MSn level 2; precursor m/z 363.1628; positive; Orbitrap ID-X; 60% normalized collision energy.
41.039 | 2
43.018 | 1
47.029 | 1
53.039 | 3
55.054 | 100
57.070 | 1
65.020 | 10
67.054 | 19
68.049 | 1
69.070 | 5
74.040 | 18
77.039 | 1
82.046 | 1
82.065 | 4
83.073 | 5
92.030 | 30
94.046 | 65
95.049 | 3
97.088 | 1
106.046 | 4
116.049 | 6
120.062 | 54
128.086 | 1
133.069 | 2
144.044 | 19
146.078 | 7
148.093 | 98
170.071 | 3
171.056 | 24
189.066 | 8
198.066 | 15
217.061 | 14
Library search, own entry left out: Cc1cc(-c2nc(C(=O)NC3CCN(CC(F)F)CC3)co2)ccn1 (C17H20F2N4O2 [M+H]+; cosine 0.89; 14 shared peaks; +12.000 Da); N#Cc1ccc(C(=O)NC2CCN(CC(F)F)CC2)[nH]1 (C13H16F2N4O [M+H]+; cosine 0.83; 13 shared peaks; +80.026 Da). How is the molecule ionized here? [M+H]+. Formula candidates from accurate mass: C18H20F2N4O2 (+0.3 ppm), C19H24FN2O2P (-1.2 ppm), C15H29F3O2S2 (-1.6 ppm), C22H28Cl2 (-3.5 ppm); 40 CHNOPSFCl formulas within 5 ppm. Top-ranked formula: C18H20F2N4O2. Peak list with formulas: 148.093 C7H12F2N+, 120.062 C5H8F2N+, 94.046 C3H6F2N+, 92.030 C3H4F2N+, 55.054 C4H7+. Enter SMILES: O=C(NC1CCN(CC(F)F)CC1)c1cnc(Oc2ccccc2)cn1.
